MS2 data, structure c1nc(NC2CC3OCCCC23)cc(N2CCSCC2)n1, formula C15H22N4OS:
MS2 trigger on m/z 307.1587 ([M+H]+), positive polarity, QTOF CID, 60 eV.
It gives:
Product m/z: 223.1016 197.0861 195.0704 169.0550 167.0390 163.0981 153.0486 149.0826 123.0672 119.0608 91.0547 77.0395
Relative: 80 35 52 20 43 40 23 100 40 22 30 38
label: [C10H15N4S+] [C8H13N4S+] [C8H11N4S+] [C6H9N4S+] [C6H7N4S+] [C8H11N4+] - [C7H9N4+] [C5H7N4+] [C7H7N2+] [C7H7+] [C6H5+]
